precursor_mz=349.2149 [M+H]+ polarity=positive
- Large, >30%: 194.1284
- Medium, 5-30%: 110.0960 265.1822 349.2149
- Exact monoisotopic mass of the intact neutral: 348.2074
- Which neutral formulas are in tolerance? C17H25FN6O (+0.7 ppm), C22H27F3 (+3.3 ppm), C16H29F5O2 (-3.3 ppm), C16H29FN2O5 (+4.5 ppm); 17 CHNOPSFCl formulas within 5 ppm
- Molecular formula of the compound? C17H25FN6O
- Candidate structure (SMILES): c1(N(C)CC2CCN(Cc3noc(C)n3)CC2)ncnc(CC)c1F
- MS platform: Orbitrap ID-X
- Collision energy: NCE 20%
